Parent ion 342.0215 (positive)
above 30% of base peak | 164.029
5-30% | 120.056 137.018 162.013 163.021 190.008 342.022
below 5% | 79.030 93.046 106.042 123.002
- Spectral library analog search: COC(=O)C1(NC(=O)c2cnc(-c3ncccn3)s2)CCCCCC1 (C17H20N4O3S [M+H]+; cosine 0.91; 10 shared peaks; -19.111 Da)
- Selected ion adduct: [M+H]+
- Exact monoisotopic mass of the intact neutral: 341.0138
- Neutral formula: C15H8ClN5OS
- Formula, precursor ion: C15H9ClN5OS+
- Top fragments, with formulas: 164.029 C7H6N3S+; 162.013 C7H4N3S+
- RDBE: 14
- Functional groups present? amide, nitrile, benzene ring, thiazole, pyrimidine, aryl chloride
- Please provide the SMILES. N#Cc1ccc(NC(=O)c2cnc(-c3ncccn3)s2)cc1Cl
- Instrument: Bruker timsTOF Pro 2
- Energy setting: 40 eV
- Collision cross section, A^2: 181.9
